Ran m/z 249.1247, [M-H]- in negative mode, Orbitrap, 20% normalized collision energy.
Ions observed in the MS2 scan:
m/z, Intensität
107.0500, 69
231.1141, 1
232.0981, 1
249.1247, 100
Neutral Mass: 250.1317
Formula: C13H18N2O3
Rdbe: 6
Groups: amide, phenol, benzene ring
Smiles: Cc1cc(C(=O)NCCCCC(N)=O)ccc1O
